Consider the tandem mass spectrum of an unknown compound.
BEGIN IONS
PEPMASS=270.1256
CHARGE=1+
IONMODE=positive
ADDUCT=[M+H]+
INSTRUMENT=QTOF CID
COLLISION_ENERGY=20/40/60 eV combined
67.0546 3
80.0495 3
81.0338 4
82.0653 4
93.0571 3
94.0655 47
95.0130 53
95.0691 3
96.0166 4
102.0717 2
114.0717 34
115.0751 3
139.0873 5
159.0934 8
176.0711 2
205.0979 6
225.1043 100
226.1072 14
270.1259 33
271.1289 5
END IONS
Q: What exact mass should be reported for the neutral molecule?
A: 269.1176
Q: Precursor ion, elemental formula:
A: C12H17FN3O3+
Q: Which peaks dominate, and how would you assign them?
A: 225.1043 C11H14FN2O2+; 159.0934 C7H12FN2O+; 114.0717 C6H9FN+; 95.0130 C5H3O2+; 94.0655 C6H8N+; 82.0653 C5H8N+
Q: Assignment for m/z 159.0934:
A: C7H12FN2O+
Q: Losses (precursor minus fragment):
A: CH3NO (formamide (or NH3 + CO)) to 225.1043
Q: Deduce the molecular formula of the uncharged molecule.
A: C12H16FN3O3
Q: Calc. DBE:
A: 6
Q: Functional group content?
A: amide; tertiary amine; pyrrolidine; furan
Q: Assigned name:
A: N-{[(2S,4S)-1-(carbamoylmethyl)-4-fluoropyrrolidin-2-yl]methyl}furan-2-carboxamide
Q: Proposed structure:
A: NC(=O)CN1CC(F)CC1CNC(=O)c1ccco1
